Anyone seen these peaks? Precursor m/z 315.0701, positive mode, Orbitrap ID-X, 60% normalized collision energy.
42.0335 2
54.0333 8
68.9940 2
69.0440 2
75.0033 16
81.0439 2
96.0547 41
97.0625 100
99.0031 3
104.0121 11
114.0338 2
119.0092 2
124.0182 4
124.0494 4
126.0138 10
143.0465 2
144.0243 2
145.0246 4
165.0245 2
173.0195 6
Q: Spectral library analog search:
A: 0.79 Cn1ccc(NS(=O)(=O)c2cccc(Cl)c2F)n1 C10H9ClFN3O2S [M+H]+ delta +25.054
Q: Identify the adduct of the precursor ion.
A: [M+H]+
Q: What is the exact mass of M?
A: 314.0627
Q: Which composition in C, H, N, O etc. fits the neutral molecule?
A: C12H9F3N4O3
Q: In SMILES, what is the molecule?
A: Cn1ccc(NC(=O)c2ccc(C(F)(F)F)cc2[N+](=O)[O-])n1
